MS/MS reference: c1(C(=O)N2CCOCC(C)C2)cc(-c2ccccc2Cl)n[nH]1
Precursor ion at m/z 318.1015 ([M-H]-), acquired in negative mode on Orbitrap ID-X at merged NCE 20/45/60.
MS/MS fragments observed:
strong (>30%): 318.1013 [C16H17ClN3O2-] 66.0343 [C4H4N-]
medium (5-30%): 177.0216 41.9980 [CNO-] 65.0139 [C3HN2-]
weak (<5%): 44.0137 [CH2NO-] 57.0340 [C3H5O-]
